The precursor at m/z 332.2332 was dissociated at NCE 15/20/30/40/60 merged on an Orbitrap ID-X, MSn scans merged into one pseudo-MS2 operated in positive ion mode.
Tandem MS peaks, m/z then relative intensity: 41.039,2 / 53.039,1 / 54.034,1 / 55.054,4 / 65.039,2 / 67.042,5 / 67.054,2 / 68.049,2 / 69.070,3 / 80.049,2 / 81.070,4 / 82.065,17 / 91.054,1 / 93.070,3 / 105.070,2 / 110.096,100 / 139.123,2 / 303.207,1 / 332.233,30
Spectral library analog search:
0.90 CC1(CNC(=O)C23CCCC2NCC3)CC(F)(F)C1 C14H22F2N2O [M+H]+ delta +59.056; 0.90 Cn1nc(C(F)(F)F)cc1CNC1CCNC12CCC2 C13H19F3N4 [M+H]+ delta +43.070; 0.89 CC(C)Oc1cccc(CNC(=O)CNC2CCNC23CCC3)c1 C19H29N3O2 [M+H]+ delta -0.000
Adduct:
[M+H]+
Suggest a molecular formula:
C19H29N3O2
Identify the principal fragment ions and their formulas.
110.096 C7H12N+, 82.065 C5H8N+, 81.070 C6H9+, 67.042 C4H5N+, 55.054 C4H7+
RDBE:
7
Tentative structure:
C1(NCC(=O)NCc2ccc(COCC)cc2)CCNC12CCC2
